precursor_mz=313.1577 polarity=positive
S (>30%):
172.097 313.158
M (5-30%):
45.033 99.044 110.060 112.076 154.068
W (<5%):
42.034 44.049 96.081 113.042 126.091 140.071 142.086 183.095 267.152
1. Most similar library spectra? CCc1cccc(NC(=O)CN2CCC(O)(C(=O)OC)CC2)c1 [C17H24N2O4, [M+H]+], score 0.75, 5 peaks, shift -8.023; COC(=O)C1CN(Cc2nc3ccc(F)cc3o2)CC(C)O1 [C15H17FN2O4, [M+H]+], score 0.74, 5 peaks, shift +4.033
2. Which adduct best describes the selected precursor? [M+H]+
3. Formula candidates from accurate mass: C15H24N2O3S (-1.1 ppm), C16H17FN6 (+1.8 ppm), C8H24N8OS2 (-3.3 ppm); 19 CHNOPSFCl formulas within 5 ppm
4. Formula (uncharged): C15H24N2O3S
5. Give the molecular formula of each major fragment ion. 172.097 C8H14NO3+; 154.068 C8H12NS+; 112.076 C6H10NO+; 110.060 C6H8NO+; 99.044 C5H7O2+
6. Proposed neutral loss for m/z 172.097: C7H11NS
7. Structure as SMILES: COC1(C(=O)O)CCN(Cc2nc(C(C)(C)C)cs2)CC1
8. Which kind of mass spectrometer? Orbitrap ID-X
9. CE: merged NCE 20/30/60
